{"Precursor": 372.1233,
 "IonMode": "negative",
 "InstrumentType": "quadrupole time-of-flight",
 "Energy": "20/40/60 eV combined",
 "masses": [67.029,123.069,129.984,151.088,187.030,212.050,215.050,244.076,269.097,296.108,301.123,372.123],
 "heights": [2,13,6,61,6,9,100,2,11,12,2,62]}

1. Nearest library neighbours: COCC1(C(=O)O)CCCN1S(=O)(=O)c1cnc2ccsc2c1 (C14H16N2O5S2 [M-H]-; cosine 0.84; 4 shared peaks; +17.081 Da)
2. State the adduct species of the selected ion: [M-H]-
3. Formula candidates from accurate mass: C15H23N3O6S (-0.5 ppm), C16H16FN7O3 (+1.9 ppm), C14H21FN5O4P (-2.5 ppm), C16H16F5N5 (-5.4 ppm), C14H26Cl2FN3O3 (-7.9 ppm); 91 CHNOPSFCl formulas within 10 ppm
4. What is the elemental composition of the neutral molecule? C15H23N3O6S
5. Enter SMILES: COCC1(C(=O)O)CCCN1S(=O)(=O)c1cnn(C2CCOCC2)c1
